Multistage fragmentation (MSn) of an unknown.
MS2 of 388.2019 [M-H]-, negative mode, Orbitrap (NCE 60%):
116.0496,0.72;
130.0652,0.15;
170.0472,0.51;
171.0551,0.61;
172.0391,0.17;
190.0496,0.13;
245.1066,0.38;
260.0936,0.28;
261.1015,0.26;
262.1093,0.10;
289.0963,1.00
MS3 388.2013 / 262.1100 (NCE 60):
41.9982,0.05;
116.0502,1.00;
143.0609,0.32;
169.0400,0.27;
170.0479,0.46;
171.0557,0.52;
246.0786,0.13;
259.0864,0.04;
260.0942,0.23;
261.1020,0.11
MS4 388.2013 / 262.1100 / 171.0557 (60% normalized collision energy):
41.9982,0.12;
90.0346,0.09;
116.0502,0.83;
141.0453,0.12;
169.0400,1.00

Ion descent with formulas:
C24H26N3O2-, minus C7H12NO gives C17H14N2O-, minus C7H7 gives C10H7N2O-
Identify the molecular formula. C24H27N3O2. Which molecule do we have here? 3-methyl-N-[5-methyl-2-(4-methylpiperidine-1-carbonyl)-1H-indol-3-yl]benzamide. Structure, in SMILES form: Cc1cccc(C(=O)Nc2c(C(=O)N3CCC(C)CC3)[nH]c3ccc(C)cc23)c1.
